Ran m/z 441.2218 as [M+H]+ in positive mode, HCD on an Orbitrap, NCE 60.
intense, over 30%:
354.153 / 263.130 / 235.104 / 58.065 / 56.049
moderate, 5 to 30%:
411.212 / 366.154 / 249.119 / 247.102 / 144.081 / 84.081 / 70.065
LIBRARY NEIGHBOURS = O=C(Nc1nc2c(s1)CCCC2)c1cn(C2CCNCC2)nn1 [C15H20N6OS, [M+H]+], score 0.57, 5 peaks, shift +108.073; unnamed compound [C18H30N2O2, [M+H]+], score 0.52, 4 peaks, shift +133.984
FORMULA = C23H26F2N6O
FRAGMENTS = 263.130 C16H15N4+; 58.065 C3H8N+; 56.049 C3H6N+
DIAGNOSTIC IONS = 84.081 = tetrahydropyridinium (piperidine type), 70.065 = pyrrolinium (proline/pyrrolidine immonium)
RDBE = 13
GROUPS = tertiary amine, nitrile, pyridine, piperidine, pyrrolidine
SMILES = N#Cc1ccnc(Nc2cc(C3CCN(C4COC4)CC3)cc(N3CCC(F)(F)C3)n2)c1
